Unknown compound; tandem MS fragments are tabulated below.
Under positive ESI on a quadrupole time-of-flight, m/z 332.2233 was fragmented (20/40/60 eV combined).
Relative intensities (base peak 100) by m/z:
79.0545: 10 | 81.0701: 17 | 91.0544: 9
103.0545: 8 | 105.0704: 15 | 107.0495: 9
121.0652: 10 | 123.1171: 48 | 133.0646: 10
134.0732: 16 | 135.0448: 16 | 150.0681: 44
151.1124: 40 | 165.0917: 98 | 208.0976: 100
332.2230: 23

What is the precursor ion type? [M+H]+
What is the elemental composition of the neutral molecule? C20H29NO3
Give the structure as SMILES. COc1ccc(CCNC(=O)C2C(C=C(C)C)C2(C)C)cc1OC
Compound: N-[2-(3,4-dimethoxyphenyl)ethyl]-2,2-dimethyl-3-(2-methylprop-1-en-1-yl)cyclopropane-1-carboxamide
